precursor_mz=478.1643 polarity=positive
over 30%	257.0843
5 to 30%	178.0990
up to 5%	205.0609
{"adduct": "[M+NH4]+", "candidate_formulas": "C22H24N2O7S (+0.1 ppm), C18H27ClF2O9 (-1.5 ppm), C22H25Cl2F3N2O (+1.9 ppm), C23H25O8P (+3.8 ppm); 172 CHNOPSFCl formulas within 5 ppm", "formula": "C22H24N2O7S", "class": "Isoindoles and derivatives / Isoindolines", "groups": "amide, imide, sulfone, methoxy, benzene ring", "name": "Apremilast", "smiles": "CCOc1cc(C(CS(C)(=O)=O)N2C(=O)c3cccc(NC(C)=O)c3C2=O)ccc1OC", "instrument": "Orbitrap ID-X", "collision_energy": "NCE 15"}
